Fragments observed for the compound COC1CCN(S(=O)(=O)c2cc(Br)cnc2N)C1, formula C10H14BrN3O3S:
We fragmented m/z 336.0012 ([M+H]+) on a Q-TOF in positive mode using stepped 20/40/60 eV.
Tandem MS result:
strong (>30%): 92.0377 [C5H4N2+] 170.9559 [C5H4BrN2+] 336.0019 [C10H15BrN3O3S+]
medium (5-30%): 100.0764 [C5H10NO+] 102.0919 [C5H12NO+] 188.9651 234.9175 [C5H4BrN2O2S+] 236.9336 [C5H6BrN2O2S+]
CCS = 161.3
